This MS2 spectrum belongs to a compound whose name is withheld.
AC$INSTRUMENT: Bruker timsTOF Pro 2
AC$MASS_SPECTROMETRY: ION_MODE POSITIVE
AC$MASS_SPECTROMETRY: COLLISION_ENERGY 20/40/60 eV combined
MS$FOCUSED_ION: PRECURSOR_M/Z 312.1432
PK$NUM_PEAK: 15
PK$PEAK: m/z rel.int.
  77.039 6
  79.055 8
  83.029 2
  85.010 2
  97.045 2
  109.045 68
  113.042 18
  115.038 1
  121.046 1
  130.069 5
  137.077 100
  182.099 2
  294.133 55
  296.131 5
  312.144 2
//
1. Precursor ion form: [M+H]+
2. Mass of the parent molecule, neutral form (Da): 311.1355
3. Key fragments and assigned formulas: 294.133 C16H21FNOS+, 137.077 C9H10F+, 109.045 C7H6F+
4. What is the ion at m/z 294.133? C16H21FNOS+
5. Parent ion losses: H2O (water) to 294.133
6. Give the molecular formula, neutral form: C16H22FNO2S
7. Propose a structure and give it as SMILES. C1CC(O)(CNC(=O)C(C)(C)c2ccc(F)cc2)CCS1
